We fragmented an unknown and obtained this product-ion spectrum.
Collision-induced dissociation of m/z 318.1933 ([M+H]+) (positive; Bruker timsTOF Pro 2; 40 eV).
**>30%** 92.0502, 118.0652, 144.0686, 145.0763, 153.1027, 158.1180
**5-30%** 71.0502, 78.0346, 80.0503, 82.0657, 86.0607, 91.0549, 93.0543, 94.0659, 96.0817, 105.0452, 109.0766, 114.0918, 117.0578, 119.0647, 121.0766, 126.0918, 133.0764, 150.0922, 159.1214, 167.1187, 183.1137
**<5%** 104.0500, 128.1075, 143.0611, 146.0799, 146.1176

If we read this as [M+H]+, the neutral should be 318.1933 - 1.0073 = 317.1860 Da.
Accurate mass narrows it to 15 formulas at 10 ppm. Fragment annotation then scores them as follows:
C13H24FN5O3 -0.9 ppm, 72%
C14H28N3O3P -2.5 ppm, 67%
C16H23N5O2 +2.7 ppm, 94%
C13H27N5O2S -8.0 ppm, 66%
C11H21F2N9 -8.7 ppm, 51%
C16H23N5O2 explains the most fragment signal, so it is taken as the formula (+2.7 ppm, 8 rings plus double bonds).
Fragment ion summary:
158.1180 C8H16NO2+, loss of C8H8N4
114.0918 C6H12NO+, loss of C10H12N4O
94.0659 C6H8N+, loss of C10H16N4O2
92.0502 C6H6N+, loss of C10H18N4O2
91.0549 C7H7+, loss of C9H17N5O2
82.0657 C5H8N+, loss of C11H16N4O2
78.0346 C5H4N+, loss of C11H20N4O2
The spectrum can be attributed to 3-[(4-{[(2S,4R)-4-methoxy-2-(methoxymethyl)pyrrolidin-1-yl]methyl}-1H-1,2,3-triazol-1-yl)methyl]pyridine, C16H23N5O2, O(C)CC1CC(OC)CN1Cc1cn(Cc2cccnc2)nn1.
